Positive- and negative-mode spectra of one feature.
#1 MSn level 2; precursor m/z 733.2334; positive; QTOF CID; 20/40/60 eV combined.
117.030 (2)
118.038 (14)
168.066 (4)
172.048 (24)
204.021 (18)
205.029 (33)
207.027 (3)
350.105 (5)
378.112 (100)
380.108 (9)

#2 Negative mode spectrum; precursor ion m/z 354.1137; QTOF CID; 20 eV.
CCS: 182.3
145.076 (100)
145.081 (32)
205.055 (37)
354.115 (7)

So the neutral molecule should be 355.1221 from 733.2334 as [2M+Na]+; 355.1210 from 354.1137 as [M-H]-.
Question: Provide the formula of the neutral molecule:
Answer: C16H17N7OS
Question: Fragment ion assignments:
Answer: from the [M-H]- precursor, 205.055 C9H9N4S-
Question: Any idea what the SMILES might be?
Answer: c1ccnc(NC(=O)C(C)Sc2nnnn2-c2ccc(C)cc2C)n1
